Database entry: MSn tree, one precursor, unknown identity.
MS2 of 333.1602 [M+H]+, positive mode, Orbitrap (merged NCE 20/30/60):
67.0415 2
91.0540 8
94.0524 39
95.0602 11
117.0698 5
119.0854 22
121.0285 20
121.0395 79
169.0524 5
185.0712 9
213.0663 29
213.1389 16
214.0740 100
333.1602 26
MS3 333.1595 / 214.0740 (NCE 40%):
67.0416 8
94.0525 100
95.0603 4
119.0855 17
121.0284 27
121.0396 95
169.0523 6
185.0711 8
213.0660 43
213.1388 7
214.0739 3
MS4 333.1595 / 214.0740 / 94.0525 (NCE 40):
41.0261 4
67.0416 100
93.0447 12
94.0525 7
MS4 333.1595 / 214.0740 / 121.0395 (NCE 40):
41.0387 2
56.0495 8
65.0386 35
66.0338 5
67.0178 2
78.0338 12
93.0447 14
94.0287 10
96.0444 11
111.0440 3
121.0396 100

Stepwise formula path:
C21H21N2O2+, minus C9H11 gives C12H10N2O2+, minus C7H4O2 gives C5H6N2+
C21H21N2O2+, minus C9H11 gives C12H10N2O2+, minus C6H5O gives C6H5N2O+
Formula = C21H20N2O2
Name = Ly93
Smiles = CCc1ccccc1COc1ccccc1C(=O)Nc1cccnc1
